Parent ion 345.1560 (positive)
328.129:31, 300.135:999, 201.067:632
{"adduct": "[M+H]+", "neutral_mass": "344.1485", "candidate_formulas": "C17H20N4O4 (+0.8 ppm), C13H26ClFN2O5 (-7.9 ppm), C15H30Cl2O4 (-9.9 ppm); 63 CHNOPSFCl formulas within 10 ppm", "formula": "C17H20N4O4", "fragments": "328.129 C17H18N3O4+; 300.135 C16H18N3O3+; 201.067 C11H9N2O2+", "smiles": "c1cc(C(=O)N2CC(OC)CC2C(N)=O)nn1-c1ccc(OC)cc1", "instrument": "Bruker timsTOF Pro 2", "collision_energy": "20 eV", "ccs": "182.3"}
